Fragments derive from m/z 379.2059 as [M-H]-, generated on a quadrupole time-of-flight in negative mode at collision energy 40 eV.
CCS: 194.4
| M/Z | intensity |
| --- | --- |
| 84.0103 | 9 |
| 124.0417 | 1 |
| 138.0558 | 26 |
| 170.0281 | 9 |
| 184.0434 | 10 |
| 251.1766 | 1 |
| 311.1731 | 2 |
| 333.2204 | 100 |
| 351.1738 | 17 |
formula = C20H32N2O3S
rdbe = 6
smiles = CCC(C)(C)C1CCC(NC(=O)CN2C(=O)CC3(CCSC3)C2=O)CC1
